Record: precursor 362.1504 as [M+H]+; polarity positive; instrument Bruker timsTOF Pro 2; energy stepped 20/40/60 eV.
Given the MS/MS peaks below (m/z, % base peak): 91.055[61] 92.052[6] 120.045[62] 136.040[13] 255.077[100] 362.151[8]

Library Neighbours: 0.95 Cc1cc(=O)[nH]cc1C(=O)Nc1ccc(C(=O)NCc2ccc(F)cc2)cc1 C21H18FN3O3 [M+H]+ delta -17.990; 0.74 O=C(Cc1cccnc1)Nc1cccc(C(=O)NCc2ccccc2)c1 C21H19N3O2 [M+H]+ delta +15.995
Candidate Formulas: C13H21ClFN7O2 (+0.5 ppm), C21H19N3O3 (+1.3 ppm), C19H21F2N3S (+1.9 ppm), C14H27F3NO2PS (-5.8 ppm), C15H30Cl2FNOS (+6.1 ppm); 81 CHNOPSFCl formulas within 10 ppm
Formula: C21H19N3O3
Fragments: 255.077 C14H11N2O3+, 136.040 C7H6NO2+, 120.045 C7H6NO+, 91.055 C7H7+
Diagnostic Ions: 91.055 = benzyl/tropylium
Groups: amide; benzene ring; pyridine
Smiles: Cc1cc(=O)[nH]cc1C(=O)Nc1ccc(C(=O)NCc2ccccc2)cc1
